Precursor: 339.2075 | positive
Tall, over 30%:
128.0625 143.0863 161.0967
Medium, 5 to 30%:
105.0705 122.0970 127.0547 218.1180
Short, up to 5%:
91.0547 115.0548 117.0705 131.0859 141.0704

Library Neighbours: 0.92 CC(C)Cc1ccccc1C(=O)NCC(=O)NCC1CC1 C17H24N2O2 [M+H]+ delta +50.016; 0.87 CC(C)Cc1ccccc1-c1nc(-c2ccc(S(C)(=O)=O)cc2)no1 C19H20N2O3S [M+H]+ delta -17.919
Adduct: [M+H]+
Formula: C21H26N2O2
Diagnostic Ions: 91.0547 = benzyl/tropylium
Smiles: CC(C)Cc1ccccc1C(=O)NCC(=O)NCCc1ccccc1
Name: 2-{[2-(2-methylpropyl)phenyl]formamido}-N-(2-phenylethyl)acetamide
Instrument: Bruker timsTOF Pro 2
Collision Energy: 20/40/60 eV combined
Ccs: 186.0
